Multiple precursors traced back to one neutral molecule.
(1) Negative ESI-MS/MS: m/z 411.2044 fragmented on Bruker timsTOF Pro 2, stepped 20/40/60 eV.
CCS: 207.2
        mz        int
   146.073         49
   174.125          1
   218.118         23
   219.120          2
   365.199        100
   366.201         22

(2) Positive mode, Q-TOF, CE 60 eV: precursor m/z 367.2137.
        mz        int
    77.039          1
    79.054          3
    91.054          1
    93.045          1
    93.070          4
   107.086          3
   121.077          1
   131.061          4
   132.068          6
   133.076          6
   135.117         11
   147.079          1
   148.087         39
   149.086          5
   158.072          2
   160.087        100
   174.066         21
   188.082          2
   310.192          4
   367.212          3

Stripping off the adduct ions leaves 366.2062 from 411.2044 as [M+HCOO]-; 366.2064 from 367.2137 as [M+H]+.
Q: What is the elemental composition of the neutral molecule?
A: C21H26N4O2
Q: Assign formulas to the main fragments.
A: from the [M+HCOO]- precursor, 365.199 C21H25N4O2-; 218.118 C13H16NO2-; 146.073 C8H8N3-
Q: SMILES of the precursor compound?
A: Cc1cn2cc(NC(=O)CNC(=O)C34CC5CC(CC(C5)C3)C4)ccc2n1
